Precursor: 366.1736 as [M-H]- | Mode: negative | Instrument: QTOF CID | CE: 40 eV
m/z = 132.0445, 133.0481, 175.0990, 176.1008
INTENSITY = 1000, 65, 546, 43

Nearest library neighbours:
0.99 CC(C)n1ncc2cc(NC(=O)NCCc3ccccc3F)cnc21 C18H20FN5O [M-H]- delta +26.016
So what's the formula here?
C20H22FN5O
What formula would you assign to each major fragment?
175.0990 C9H11N4-
Which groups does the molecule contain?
urea, benzene ring, pyridine, pyrazole, aryl fluoride
Give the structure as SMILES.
CC(C)n1ncc2cc(NC(=O)NC3CC(c4ccc(F)cc4)C3)cnc21
